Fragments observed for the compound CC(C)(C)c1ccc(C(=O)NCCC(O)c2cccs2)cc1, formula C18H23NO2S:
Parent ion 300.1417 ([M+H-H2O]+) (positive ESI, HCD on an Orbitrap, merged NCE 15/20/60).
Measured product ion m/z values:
44.979=129 | 79.054=189 | 123.026=999 | 146.072=36 | 161.096=683 | 190.123=102 | 300.142=245
